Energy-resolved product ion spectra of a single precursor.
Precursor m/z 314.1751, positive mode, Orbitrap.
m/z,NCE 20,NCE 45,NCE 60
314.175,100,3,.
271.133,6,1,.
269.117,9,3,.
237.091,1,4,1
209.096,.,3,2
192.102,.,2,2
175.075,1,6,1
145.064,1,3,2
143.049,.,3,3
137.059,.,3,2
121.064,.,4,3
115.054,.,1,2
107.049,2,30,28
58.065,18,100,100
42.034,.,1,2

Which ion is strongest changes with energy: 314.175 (C19H24NO3+) at the low end, 58.065 (C3H8N+) at the high end.
- Name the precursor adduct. [M]+
- Exercise: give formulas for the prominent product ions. 107.049 C7H7O+, 58.065 C3H8N+
- Which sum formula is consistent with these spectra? C19H24NO3+
- What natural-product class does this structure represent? Alkaloids; Tyrosine alkaloids; Isoquinoline alkaloids
- Proposed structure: COc1cc2c(cc1O)C(Cc1ccc(O)cc1)[N+](C)(C)CC2
- Record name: Magnocurarine
